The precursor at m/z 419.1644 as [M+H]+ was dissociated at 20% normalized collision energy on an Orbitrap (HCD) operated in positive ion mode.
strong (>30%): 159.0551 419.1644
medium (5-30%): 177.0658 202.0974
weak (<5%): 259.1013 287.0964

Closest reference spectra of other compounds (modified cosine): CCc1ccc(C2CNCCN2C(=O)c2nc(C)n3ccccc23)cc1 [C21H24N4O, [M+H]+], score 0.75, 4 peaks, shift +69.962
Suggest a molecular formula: C22H22N6OS
Compound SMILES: Cc1csc(-c2ccc(N3CCN(C(=O)c4nn(C)c5ccccc45)CC3)nc2)n1
State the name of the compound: 1-METHYL-3-{4-[5-(4-METHYL-1,3-THIAZOL-2-YL)PYRIDIN-2-YL]PIPERAZINE-1-CARBONYL}-1H-INDAZOLE
